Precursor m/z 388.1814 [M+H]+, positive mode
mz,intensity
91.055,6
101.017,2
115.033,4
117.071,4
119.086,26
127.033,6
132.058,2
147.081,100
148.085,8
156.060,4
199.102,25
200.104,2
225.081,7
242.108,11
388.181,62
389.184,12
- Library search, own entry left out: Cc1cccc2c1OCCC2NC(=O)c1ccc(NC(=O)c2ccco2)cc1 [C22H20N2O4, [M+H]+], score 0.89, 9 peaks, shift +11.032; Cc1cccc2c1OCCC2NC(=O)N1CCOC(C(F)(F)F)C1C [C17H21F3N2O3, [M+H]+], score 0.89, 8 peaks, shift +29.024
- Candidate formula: C19H25N5O2S
- Label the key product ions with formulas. 199.102 C8H15N4S+; 147.081 C10H11O+; 119.086 C9H11+
- How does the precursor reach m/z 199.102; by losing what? C11H11NO2
- What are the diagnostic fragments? 91.055 = benzyl/tropylium
- Identify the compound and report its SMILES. CCc1nsc(N2CCN(C(=O)NC3CCOc4c(C)cccc43)CC2)n1
- Instrument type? Bruker timsTOF Pro 2
- CE: 20/40/60 eV combined
- CCS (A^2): 183.0
